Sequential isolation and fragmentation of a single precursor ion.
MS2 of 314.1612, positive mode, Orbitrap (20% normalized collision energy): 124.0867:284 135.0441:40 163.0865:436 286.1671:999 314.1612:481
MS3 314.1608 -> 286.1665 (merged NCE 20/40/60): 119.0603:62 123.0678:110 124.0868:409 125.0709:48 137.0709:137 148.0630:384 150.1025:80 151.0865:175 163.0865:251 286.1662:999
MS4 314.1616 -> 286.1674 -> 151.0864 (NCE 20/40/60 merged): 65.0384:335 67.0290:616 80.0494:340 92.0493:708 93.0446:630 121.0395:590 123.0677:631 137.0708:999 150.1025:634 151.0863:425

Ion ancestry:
C16H20N5O2+ -(CO)-> C15H20N5O+ -(C7H9N3)-> C8H11N2O+
Adduct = [M+H]+
Formula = C16H19N5O2
Smiles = C1CN(c2ccnc(OC)c2)C(=O)CN1c1nc(C)cc(C)n1
